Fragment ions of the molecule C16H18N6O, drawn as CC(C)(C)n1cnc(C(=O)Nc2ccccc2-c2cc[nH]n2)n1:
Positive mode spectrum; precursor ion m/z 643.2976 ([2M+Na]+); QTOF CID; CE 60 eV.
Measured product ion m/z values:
208.0485 : 43%
259.0700 : 8%
277.0814 : 100%
333.1445 : 77%
Ion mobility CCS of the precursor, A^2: 264.1
